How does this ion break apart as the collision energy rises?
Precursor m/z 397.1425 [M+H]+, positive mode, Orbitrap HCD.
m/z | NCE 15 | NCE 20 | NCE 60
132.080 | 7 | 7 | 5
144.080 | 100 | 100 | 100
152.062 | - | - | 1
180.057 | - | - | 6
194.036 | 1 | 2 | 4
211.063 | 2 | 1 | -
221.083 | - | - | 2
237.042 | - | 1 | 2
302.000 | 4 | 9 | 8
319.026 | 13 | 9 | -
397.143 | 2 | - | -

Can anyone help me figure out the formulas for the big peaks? 144.080 C10H10N+
Candidate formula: C21H21ClN4O2
Can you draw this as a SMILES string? Cc1cc2cc(CNC(=O)NC3CC(=O)N(c4ccc(Cl)cc4)C3)ccc2[nH]1
